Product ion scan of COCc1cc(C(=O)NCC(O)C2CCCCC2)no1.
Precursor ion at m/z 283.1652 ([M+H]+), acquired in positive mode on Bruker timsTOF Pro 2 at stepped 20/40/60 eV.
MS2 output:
67.055  13 C5H7+ / 79.055  4 C6H7+ / 81.069  5 C6H9+ / 83.085  5 C6H11+ / 109.102  43 C8H13+ / 126.055  18 C6H8NO2+ / 140.035  100 C6H6NO3+ / 140.073  2 C7H10NO2+ / 157.062  60 C6H9N2O3+ / 169.062  46 C7H9N2O3+ / 183.076  13 C8H11N2O3+ / 265.153  34 C14H21N2O3+
